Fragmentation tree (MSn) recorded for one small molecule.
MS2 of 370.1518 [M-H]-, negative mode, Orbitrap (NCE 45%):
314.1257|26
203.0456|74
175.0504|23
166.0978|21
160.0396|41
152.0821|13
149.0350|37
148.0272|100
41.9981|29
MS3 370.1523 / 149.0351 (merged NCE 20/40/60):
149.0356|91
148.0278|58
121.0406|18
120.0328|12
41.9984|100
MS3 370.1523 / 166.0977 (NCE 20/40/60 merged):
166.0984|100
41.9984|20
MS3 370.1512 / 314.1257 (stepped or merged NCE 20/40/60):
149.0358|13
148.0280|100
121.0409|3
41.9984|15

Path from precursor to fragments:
C18H20N5O4-, minus C11H15N3O2 gives C7H5N2O2-
C18H20N5O4-, minus C10H8N2O3 gives C8H12N3O-
C18H20N5O4-, minus C3H4O gives C15H16N5O3-
{"formula": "C18H21N5O4", "smiles": "Cc1noc(C2CCN(C(=O)Nc3ccc4c(c3)NC(=O)C(C)O4)CC2)n1"}
